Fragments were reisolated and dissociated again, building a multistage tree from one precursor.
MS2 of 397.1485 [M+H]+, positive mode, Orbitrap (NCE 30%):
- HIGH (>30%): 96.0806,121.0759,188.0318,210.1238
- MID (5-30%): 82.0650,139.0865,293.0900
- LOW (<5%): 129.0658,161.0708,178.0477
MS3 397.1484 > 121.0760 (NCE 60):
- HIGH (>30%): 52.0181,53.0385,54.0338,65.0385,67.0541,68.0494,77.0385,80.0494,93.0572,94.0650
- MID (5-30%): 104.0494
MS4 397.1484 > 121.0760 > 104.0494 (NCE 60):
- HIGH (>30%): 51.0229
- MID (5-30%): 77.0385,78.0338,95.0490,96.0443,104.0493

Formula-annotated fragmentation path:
C18H20F3N4O3+ -(C11H11F3N2O3)-> C7H9N2+ -(H3N)-> C7H6N+
1. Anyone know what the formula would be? C18H19F3N4O3
2. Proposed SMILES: FC(F)(F)c1ccnc(CC(=O)N2CCC3CCC32c2nnc(COC)o2)c1
